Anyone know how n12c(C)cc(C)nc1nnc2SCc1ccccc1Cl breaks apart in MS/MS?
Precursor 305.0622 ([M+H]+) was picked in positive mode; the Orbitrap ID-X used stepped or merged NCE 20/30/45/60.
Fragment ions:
44.9793 | 26 <CHS+>; 89.0385 | 4 <C7H5+>; 125.0151 | 90 <C7H6Cl+>; 134.0713 | 8; 156.9872 | 28 <C7H6ClS+>; 180.0464 | 14 <C7H8N4S+>; 269.0857 | 4 <C14H13N4S+>; 305.0623 | 100 <C14H14ClN4S+>
